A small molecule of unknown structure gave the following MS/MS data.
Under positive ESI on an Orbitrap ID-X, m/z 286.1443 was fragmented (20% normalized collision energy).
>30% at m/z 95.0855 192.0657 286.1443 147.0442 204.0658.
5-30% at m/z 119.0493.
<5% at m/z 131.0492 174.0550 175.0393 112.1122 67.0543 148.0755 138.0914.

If [M+H-H2O]+ is correct, the neutral compound is 286.1443 + 17.0033 = 303.1476 Da.
The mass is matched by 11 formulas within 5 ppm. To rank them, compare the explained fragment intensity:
C17H21NO4 +1.7 ppm, 100%
C8H23FN5O4P +1.4 ppm, 97%
C15H23F2NOS +2.5 ppm, 74%
C12H24F3NO2S -1.3 ppm, 60%
C10H21N7O2S -0.5 ppm, 51%
Top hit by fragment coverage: C17H21NO4 [+1.7 ppm, RDBE 8]
Peak-by-peak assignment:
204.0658 C11H10NO3+, loss of C6H10
192.0657 C10H10NO3+, loss of C7H10
147.0442 C9H7O2+, loss of C8H13NO
119.0493 C8H7O+, loss of C9H13NO2
95.0855 C7H11+, loss of C10H9NO3
Fragment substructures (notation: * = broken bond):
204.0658 *CNC(=O)C1Cc2ccccc2C(=O)O1
192.0657 *NC(=O)C1Cc2ccccc2C(=O)O1
147.0442 *C1Cc2ccccc2C(=O)O1
119.0493 *Cc1ccccc1C(*)=O
ID: O=C1OC(C(=O)NCC2(O)CCCCC2)Cc2ccccc21  FORMULA: C17H21NO4
